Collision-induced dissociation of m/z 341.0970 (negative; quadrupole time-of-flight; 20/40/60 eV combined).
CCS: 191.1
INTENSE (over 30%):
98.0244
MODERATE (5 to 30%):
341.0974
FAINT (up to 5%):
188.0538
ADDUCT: [M-H]-
FORMULA: C18H18N2O3S
SMILES: Cc1ccsc1-c1cccc(NC(=O)CCN2C(=O)CCC2=O)c1
